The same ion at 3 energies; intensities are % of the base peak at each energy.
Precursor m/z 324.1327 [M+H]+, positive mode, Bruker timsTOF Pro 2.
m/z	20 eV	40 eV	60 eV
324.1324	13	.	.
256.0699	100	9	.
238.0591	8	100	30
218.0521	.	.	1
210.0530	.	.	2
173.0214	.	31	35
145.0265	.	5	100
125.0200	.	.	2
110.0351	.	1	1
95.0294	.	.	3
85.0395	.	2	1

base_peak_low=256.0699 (C11H9F3N3O+); base_peak_high=145.0265 (C7H4F3+)
Fragments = 256.0699 C11H9F3N3O+; 238.0591 C11H7F3N3+; 173.0214 C8H4F3O+; 145.0265 C7H4F3+
Formula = C16H16F3N3O
Smiles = O=C(Nc1ccnn1C1CCCC1)c1ccc(C(F)(F)F)cc1
